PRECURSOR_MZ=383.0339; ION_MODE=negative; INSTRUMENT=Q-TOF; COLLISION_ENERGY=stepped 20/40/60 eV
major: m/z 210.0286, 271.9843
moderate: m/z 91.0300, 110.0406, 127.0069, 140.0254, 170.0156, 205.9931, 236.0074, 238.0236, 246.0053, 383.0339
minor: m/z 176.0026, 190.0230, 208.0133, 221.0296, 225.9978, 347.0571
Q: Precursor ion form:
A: [M-H]-
Q: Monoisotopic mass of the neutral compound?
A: 384.0401
Q: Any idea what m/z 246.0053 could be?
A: C9H4ClF3N3-
Q: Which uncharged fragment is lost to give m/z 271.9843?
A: C6H6FN
Q: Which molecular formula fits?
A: C16H9ClF4N4O
Q: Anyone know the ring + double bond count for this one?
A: 12
Q: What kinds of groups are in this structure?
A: amide, benzene ring, pyridine, pyrazole, trifluoromethyl, aryl fluoride, aryl chloride
Q: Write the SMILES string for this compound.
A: O=C(Nc1cccc(F)c1)c1cnn(-c2ncccc2Cl)c1C(F)(F)F
